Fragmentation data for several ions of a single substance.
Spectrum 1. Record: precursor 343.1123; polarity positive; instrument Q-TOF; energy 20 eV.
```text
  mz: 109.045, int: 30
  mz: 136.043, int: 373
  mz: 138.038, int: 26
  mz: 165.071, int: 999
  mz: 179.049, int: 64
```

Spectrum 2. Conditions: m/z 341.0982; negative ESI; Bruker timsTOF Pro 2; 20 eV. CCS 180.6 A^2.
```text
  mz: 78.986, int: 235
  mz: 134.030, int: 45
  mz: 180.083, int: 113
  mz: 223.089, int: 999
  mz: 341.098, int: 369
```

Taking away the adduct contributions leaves 342.1050 from 343.1123 as [M+H]+; 342.1055 from 341.0982 as [M-H]-.
Q: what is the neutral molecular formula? C15H19FN2O4S
For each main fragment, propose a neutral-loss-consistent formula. from the [M+H]+ precursor, 165.071 C10H10FO+, 136.043 C4H10NO2S+
Annotated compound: 3-(1,1-dioxo-1lambda6-thiolan-3-yl)-1-(7-fluoro-2,3,4,5-tetrahydro-1-benzoxepin-5-yl)urea
Tentative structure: O=C(NC1CCS(=O)(=O)C1)NC1CCCOc2ccc(F)cc21
